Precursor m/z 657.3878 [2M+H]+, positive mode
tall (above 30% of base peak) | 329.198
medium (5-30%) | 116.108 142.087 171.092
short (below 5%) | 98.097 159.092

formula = C18H24N4O2
smiles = C(O)C1CN(C(=O)NCc2cccc(-c3cnn(C)c3)c2)CC1C
instrument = Bruker timsTOF Pro 2
collision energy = stepped 20/40/60 eV
ccs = 240.4
